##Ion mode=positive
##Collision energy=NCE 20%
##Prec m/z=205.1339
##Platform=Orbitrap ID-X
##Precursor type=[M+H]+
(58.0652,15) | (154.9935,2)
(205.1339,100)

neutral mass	204.1263
candidate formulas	C12H16N2O (+1.8 ppm), C9H17FN2O2 (-3.8 ppm)
formula	C12H16N2O
class	Cytisine and derivatives
groups	tertiary amine, pyridine, piperidine
smiles	CN1CC2CC(C1)c1cccc(=O)n1C2
name	N-Methylcytisine
main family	Fabaceae
